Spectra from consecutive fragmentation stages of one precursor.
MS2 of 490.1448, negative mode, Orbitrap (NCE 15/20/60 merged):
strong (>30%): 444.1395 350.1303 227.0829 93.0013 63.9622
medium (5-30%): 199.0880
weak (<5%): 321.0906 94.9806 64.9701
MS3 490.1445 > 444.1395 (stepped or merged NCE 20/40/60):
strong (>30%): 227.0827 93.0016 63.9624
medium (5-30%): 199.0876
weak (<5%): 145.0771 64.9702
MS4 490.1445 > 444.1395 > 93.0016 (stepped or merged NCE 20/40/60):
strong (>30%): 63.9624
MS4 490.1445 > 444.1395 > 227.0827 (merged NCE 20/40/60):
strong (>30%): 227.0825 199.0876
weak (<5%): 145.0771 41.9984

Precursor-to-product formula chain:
C23H25FN3O6S- -(CH2O2)-> C22H23FN3O4S- -(C20H18FN3O2)-> C2H5O2S-
C23H25FN3O6S- -(CH2O2)-> C22H23FN3O4S- -(C9H12FNO2S)-> C13H11N2O2-
What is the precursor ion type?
[M+HCOO]-
Assigned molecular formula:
C22H24FN3O4S
Identify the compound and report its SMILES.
CCS(=O)(=O)N1CCCc2cc(NC(=O)C3CC(=O)N(c4ccc(F)cc4)C3)ccc21
